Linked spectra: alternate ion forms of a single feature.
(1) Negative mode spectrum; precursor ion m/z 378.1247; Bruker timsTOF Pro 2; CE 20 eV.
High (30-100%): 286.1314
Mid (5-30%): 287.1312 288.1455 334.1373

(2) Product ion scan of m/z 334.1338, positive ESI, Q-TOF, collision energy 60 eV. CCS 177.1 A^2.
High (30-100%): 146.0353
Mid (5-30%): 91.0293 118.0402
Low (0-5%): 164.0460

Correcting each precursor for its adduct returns 333.1265 from 378.1247 as [M+HCOO]-, 333.1265 from 334.1338 as [M+H]+.
formula: C15H19N5O2S
fragments: from the [M+H]+ precursor, 146.0353 C7H4N3O+; 118.0402 C6H4N3+
smiles: CC(C)(C)NC(=O)C1CSCN1C(=O)c1cn2cccnc2n1
